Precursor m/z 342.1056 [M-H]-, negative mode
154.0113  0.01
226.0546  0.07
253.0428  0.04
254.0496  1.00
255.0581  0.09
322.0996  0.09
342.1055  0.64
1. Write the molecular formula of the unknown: C18H15F2N3O2
2. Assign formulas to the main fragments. 322.0996 C18H13FN3O2-
3. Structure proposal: CC(C)c1noc(-c2ccccc2C(=O)Nc2ccc(F)cc2F)n1
4. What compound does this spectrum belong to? N-(2,4-difluorophenyl)-2-[3-(propan-2-yl)-1,2,4-oxadiazol-5-yl]benzamide
5. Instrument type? Bruker timsTOF Pro 2
6. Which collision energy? 20 eV
7. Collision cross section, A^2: 178.5
